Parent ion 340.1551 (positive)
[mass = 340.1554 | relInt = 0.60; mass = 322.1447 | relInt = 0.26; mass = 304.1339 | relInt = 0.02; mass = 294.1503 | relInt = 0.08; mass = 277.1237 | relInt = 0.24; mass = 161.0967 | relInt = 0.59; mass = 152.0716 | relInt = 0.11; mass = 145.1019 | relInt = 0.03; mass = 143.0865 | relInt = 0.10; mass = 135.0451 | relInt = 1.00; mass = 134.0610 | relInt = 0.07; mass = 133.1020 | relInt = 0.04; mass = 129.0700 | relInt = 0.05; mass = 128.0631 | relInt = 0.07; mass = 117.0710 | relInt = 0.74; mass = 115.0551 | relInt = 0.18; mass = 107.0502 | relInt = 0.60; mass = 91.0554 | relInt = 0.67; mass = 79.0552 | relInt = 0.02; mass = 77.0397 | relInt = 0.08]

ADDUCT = [M+H]+
FORMULA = C20H21NO4
FRAGMENTS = 161.0967 C11H13O+; 135.0451 C8H7O2+; 117.0710 C9H9+; 107.0502 C7H7O+; 91.0554 C7H7+
SMILES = O=C(O)c1ccc(CNC(=O)C2CCC(Cc3ccccc3)O2)cc1
INSTRUMENT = Bruker timsTOF Pro 2
COLLISION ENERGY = 20/40/60 eV combined
CCS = 182.7
